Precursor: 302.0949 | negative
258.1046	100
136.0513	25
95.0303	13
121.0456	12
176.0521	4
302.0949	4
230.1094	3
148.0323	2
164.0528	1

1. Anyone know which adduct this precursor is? [M-H]-
2. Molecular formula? C15H14FN3O3
3. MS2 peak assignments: 258.1046 C14H13FN3O-, 176.0521 C10H7FNO-, 136.0513 C6H6N3O-, 121.0456 C8H6F-, 95.0303 C6H4F-
4. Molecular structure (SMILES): Cc1[nH]nc(C)c1NC(=O)C1Cc2ccc(F)cc2C(=O)O1
5. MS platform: Bruker timsTOF Pro 2
6. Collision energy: 20/40/60 eV combined
7. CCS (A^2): 171.6
